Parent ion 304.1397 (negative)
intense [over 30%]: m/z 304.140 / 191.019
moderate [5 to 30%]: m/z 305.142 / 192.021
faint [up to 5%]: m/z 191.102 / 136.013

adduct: [M-H]-
candidate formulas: C14H22ClF2N3 (-0.2 ppm), C13H23NO7 (-1.6 ppm), C12H18F3N5O (+2.1 ppm), C7H21F2N7O2S (+8.0 ppm), C9H22F3N5OS (-9.0 ppm); 20 CHNOPSFCl formulas within 10 ppm
formula: C12H18F3N5O
rdbe: 5
smiles: CC1CC(C)CN(C(=O)NCc2nc(C(F)(F)F)n[nH]2)C1
instrument: Bruker timsTOF Pro 2
collision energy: stepped 20/40/60 eV
ccs: 171.0
